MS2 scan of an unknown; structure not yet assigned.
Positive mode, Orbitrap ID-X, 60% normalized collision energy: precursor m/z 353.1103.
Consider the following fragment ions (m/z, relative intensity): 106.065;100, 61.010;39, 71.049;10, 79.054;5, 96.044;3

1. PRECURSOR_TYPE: [M+H]+
2. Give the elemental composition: C15H20N4O2S2
3. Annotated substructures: amide; thioether
4. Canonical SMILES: CSCCC(C(=O)Nc1nnc(C2CCCO2)s1)n1cccc1
